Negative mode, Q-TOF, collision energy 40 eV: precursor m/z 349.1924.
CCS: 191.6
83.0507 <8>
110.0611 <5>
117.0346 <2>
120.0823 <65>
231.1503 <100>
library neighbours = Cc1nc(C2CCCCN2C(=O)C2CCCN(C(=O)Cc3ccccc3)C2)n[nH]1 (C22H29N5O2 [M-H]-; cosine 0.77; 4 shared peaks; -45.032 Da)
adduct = [M-H]-
formula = C22H26N2O2
precursor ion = C22H25N2O2-
fragments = 231.1503 C14H19N2O-, 120.0823 C8H10N-, 110.0611 C6H8NO-, 83.0507 C5H7O-
groups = amide, benzene ring, piperidine
smiles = Cc1ccc(C)c(NC(=O)C2CCCN(C(=O)Cc3ccccc3)C2)c1
